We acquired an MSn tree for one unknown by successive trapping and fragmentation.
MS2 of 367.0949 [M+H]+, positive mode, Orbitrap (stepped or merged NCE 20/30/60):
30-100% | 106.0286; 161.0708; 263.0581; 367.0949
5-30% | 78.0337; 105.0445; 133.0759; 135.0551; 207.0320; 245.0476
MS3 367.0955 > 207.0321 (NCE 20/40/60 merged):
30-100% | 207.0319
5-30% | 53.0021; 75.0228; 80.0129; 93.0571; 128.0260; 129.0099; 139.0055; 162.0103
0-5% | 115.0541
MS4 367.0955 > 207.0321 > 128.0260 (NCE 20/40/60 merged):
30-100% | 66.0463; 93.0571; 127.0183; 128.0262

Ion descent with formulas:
C19H16ClN4O2+ -(C9H8N2O)-> C10H8ClN2O+
Question: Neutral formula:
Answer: C19H15ClN4O2
Question: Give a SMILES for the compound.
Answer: O=C(c1cccnc1)N1CC(n2nc(-c3ccc(Cl)cc3)ccc2=O)C1
